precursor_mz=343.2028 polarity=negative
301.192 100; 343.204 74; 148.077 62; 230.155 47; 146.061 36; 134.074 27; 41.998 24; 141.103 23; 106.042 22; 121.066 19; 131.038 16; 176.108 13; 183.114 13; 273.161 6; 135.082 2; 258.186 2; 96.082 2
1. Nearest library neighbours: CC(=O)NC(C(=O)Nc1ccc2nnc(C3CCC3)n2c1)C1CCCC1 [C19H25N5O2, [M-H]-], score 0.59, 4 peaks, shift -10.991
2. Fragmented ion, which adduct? [M-H]-
3. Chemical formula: C20H28N2O3
4. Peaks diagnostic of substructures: 41.998 = cyanate
5. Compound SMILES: CCc1cccc2c1OCCC2NC(=O)C1(NC(C)=O)CCCCC1
6. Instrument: Orbitrap ID-X, MSn scans merged into one pseudo-MS2
7. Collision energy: merged NCE 20/30/40/60
